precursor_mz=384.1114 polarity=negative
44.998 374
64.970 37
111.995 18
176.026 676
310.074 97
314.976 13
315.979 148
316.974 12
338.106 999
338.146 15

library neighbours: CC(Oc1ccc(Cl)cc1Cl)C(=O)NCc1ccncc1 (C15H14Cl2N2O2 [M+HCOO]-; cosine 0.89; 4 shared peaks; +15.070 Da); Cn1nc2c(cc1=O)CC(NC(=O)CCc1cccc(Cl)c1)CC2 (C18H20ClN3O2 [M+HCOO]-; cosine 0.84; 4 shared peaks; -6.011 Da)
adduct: [M+HCOO]-
candidate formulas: C17H14FN5O2 (+0.1 ppm), C11H19ClF5N3O (-1.4 ppm), C19H18ClN3O (-1.9 ppm), C14H15F2N5O3 (-3.2 ppm), C20H21NS2 (+4.9 ppm); 32 CHNOPSFCl formulas within 5 ppm
formula: C19H18ClN3O
fragments: 338.106 C19H17ClN3O-; 310.074 C17H13ClN3O-
rdbe: 12
name: 4-(4-CHLOROPHENYL)-1-ETHYL-N-[(PYRIDIN-3-YL)METHYL]-1H-PYRROLE-2-CARBOXAMIDE
smiles: CCn1cc(-c2ccc(Cl)cc2)cc1C(=O)NCc1cccnc1
instrument: Orbitrap ID-X
collision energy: stepped or merged NCE 15/20/60
